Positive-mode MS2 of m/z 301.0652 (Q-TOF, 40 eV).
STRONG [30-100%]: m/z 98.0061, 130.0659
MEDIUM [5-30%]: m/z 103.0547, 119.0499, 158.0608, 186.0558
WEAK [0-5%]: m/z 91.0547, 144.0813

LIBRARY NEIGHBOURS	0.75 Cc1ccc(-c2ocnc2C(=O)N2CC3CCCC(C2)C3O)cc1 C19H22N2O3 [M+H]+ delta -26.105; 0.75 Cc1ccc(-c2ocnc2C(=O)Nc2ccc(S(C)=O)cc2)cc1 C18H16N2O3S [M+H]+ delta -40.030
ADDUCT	[M+H]+
NEUTRAL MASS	300.0569
FORMULA	C15H12N2O3S
FRAGMENTS	186.0558 C11H8NO2+, 158.0608 C10H8NO+, 130.0659 C9H8N+, 98.0061 C4H4NS+, 91.0547 C7H7+
SMILES	c1(C)ccc(-c2ocnc2C(=O)OCc2nccs2)cc1
